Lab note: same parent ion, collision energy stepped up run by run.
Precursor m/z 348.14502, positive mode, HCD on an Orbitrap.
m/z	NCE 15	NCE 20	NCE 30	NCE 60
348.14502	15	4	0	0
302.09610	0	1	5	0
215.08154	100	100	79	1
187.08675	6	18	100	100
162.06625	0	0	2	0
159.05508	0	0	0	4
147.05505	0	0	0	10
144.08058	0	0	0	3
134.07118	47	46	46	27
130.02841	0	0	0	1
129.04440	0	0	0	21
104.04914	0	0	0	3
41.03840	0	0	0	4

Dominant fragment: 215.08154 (C12H11N2O2+) at low energy, 187.08675 (C11H11N2O+) at high energy.
- Which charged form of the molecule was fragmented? [M+H]+
- Can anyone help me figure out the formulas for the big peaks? 215.08154 C12H11N2O2+; 187.08675 C11H11N2O+; 134.07118 C7H8N3+; 129.04440 C8H5N2+
- What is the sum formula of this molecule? C19H17N5O2
- Annotated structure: c12ccccc1[nH]c(NC(=O)C(CC)n1cnc3ccccc3c1=O)n2
